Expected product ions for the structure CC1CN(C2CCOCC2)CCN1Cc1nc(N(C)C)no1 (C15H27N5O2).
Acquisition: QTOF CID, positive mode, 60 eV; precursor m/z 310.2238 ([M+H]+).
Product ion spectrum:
m/e, norm. int.
82.0655, 12
84.0812, 34
94.0660, 20
96.0816, 55
97.0764, 100
98.0838, 22
98.0965, 16
110.0968, 22
111.0931, 17
112.1001, 33
123.0914, 12
124.1006, 20
125.1080, 24
140.1075, 14
152.1306, 12
182.1421, 82
